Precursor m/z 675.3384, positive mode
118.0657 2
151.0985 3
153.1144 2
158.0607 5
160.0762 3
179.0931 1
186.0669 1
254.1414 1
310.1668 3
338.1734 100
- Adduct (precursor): [2M+H]+
- State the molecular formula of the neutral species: C17H19N7O
- Which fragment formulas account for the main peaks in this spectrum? 338.1734 C17H20N7O+
- Identify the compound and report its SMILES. c1(C)c(C(=O)N2CCn3c(CC)nnc3C2)nnn1-c1ccccc1
- MS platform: Bruker timsTOF Pro 2
- Which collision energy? 20/40/60 eV combined
- Collision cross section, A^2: 243.9
